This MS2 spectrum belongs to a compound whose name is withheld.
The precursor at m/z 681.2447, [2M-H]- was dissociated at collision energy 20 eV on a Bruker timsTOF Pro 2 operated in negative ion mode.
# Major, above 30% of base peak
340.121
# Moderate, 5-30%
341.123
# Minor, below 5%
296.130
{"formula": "C19H19NO5", "name": "5-{[(3,4-dihydro-2H-1-benzopyran-4-yl)formamido]methyl}-2-methoxybenzoic acid", "smiles": "C(NC(=O)C1CCOc2ccccc21)c1ccc(OC)c(C(=O)O)c1"}
